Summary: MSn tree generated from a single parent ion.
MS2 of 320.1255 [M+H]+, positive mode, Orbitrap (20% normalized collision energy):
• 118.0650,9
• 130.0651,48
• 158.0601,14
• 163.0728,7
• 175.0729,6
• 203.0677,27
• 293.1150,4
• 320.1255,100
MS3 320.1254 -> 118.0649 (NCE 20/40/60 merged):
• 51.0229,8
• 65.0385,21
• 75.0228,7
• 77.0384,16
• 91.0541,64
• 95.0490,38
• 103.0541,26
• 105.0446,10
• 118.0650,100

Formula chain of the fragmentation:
C16H14N7O+ -(C8H6N6O)-> C8H8N+
Q: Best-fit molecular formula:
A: C16H13N7O
Q: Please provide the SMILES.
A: C(=O)(Cn1ccc2ccccc21)Nc1cc(-n2cncn2)ncn1
